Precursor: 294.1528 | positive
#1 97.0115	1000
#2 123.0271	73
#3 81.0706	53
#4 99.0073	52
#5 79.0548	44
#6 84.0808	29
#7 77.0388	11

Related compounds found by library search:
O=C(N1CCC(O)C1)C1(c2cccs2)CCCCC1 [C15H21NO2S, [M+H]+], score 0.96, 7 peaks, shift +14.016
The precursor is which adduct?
[M+H]+
State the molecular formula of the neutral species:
C16H23NO2S
Fragment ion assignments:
123.0271 C7H7S+; 97.0115 C5H5S+; 81.0706 C6H9+; 79.0548 C6H7+
Loss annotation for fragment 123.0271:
C9H17NO2
Proposed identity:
1-[1-(thiophen-2-yl)cyclohexanecarbonyl]piperidin-4-ol
Deduced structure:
O=C(N1CCC(O)CC1)C1(c2cccs2)CCCCC1
Which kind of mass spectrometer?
Bruker timsTOF Pro 2
Which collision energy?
60 eV
CCS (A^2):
163.7
